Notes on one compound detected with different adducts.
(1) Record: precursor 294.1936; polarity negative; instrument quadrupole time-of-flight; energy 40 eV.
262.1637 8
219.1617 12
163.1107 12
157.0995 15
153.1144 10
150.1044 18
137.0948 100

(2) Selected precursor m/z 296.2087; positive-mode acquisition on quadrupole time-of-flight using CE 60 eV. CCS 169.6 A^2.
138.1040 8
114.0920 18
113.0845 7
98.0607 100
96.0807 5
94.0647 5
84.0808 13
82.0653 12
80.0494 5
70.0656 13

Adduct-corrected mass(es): 295.2009 from 294.1936 as [M-H]-, 295.2014 from 296.2087 as [M+H]+.
Q: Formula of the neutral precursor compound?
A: C14H25N5O2
Q: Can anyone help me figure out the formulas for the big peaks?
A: from the [M+H]+ precursor, 114.0920 C6H12NO+; 98.0607 C5H8NO+; 84.0808 C5H10N+; 82.0653 C5H8N+; 70.0656 C4H8N+
Q: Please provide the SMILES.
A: COCC1(C(N)=O)CCCN1Cc1n[nH]c(C(C)(C)C)n1
